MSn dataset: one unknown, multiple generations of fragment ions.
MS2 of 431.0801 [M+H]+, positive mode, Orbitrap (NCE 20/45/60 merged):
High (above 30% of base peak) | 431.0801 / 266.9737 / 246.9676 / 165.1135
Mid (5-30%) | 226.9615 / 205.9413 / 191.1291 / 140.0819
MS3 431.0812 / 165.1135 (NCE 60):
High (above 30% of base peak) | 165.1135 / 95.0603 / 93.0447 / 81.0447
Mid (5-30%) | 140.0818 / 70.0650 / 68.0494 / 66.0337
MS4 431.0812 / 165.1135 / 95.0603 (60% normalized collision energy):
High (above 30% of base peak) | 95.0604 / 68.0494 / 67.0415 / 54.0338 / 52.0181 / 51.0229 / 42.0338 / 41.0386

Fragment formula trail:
C16H19BrF3N6+, minus C8H6BrF3N2 gives C8H13N4+
{"formula": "C16H18BrF3N6", "smiles": "CN(C)c1ccnc(N2CCN(c3ncc(Br)cc3C(F)(F)F)CC2)n1"}
